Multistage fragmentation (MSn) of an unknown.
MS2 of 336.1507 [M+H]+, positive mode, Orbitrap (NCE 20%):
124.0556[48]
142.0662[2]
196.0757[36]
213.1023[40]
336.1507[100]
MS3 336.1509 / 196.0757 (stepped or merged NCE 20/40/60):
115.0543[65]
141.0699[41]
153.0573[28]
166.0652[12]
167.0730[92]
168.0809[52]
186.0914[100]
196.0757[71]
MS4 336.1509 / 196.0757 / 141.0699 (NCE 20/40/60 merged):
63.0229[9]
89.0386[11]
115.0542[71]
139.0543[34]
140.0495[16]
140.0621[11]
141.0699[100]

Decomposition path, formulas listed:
C20H19FN3O+, minus C7H9FN2 gives C13H10NO+, minus C2HNO gives C11H9+
- Write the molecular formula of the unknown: C20H18FN3O
- Structure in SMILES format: Cc1cccc(-c2cncc(C(=O)NC(C)c3ncccc3F)c2)c1
